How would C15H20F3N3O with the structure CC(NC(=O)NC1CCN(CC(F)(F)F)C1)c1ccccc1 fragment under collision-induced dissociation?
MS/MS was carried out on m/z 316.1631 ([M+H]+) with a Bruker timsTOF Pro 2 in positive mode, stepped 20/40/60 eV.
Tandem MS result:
<pre>
ion at 169.095, 999
ion at 152.069, 898
ion at 105.070, 508
ion at 110.022, 363
ion at 316.164, 135
ion at 212.101, 89
ion at 83.011, 81
ion at 77.039, 72
</pre>
Collision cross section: 168.5
